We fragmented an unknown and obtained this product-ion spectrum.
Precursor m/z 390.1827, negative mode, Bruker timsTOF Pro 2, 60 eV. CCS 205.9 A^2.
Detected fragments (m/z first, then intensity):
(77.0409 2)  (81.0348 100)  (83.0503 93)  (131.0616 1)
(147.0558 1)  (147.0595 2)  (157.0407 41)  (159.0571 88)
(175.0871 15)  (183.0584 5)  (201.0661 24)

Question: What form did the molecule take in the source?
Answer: [M-H]-
Question: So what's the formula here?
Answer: C23H25N3O3
Question: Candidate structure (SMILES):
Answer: O=C1CCCc2cc(NC(=O)C(c3ccccc3)N3CCCCC3=O)ccc2N1
Question: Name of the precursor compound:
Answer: N-(2-oxo-2,3,4,5-tetrahydro-1H-1-benzazepin-7-yl)-2-(2-oxopiperidin-1-yl)-2-phenylacetamide
